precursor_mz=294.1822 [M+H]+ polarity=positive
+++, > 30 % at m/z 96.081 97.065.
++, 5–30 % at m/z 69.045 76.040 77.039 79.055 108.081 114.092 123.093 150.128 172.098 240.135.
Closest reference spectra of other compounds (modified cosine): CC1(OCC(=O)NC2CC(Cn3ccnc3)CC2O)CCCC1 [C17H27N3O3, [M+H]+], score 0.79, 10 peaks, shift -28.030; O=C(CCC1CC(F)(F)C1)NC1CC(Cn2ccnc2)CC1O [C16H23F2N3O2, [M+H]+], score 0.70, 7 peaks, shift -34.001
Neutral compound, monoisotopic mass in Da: 293.1739
Neutral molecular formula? C15H23N3O3
Annotated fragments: 172.098 C8H14NO3+, 123.093 C7H11N2+, 97.065 C6H9O+, 96.081 C6H10N+, 79.055 C6H7+
Contained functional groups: amide; alcohol; imidazole
Tentative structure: O=C(COCC1CC1)NC1CC(Cn2ccnc2)CC1O
MS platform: Bruker timsTOF Pro 2
Which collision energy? 40 eV
